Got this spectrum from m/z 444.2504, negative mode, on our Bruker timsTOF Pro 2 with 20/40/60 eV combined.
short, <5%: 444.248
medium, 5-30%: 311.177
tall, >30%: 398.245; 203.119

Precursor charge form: [M+HCOO]-. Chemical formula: C23H33N3O3. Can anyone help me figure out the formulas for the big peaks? 398.245 C23H32N3O3-, 311.177 C19H23N2O2-, 203.119 C12H15N2O-. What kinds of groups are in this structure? amide; tertiary amine; benzene ring; piperidine; morpholine. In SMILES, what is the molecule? O=C(NC1CCN(C(=O)CC2(N3CCOCC3)CCCC2)CC1)c1ccccc1.
